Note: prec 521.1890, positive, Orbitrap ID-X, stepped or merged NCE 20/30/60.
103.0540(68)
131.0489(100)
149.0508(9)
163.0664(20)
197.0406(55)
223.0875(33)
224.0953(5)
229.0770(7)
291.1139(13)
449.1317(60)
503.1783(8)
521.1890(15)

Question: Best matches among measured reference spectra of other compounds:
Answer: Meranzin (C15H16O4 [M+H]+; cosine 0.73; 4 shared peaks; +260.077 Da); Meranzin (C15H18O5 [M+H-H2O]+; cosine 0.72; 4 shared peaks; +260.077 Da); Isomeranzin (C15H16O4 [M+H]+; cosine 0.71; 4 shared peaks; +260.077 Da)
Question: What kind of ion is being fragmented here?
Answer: [M+H]+
Question: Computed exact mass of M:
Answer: 520.1821
Question: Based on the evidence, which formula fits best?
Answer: C26H27F3N2O6
Question: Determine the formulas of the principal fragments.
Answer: 503.1783 C26H26F3N2O5+, 449.1317 C22H20F3N2O5+, 291.1139 C15H16FN2O3+, 229.0770 C13H10FN2O+, 223.0875 C11H12FN2O2+, 197.0406 C10H7F2O2+, 131.0489 C9H7O+, 103.0540 C8H7+
Question: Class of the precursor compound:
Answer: Organoheterocyclic compounds > Indoles and derivatives > N-alkylindoles
Question: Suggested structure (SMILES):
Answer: CC(C)(CO)c1cc2cc(NC(=O)C3(c4ccc5c(c4)OC(F)(F)O5)CC3)c(F)cc2n1CC(O)CO
Question: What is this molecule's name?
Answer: Tezacaftor
